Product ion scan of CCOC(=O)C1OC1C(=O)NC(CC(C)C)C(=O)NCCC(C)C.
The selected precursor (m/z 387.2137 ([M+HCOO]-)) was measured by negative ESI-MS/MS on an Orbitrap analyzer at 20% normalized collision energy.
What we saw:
341.206 999 C17H29N2O5-
295.165 25 C15H23N2O4-
239.176 822 C13H23N2O2-
237.160 22 C13H21N2O2-
225.160 23 C12H21N2O2-
44.998 77 CHO2-
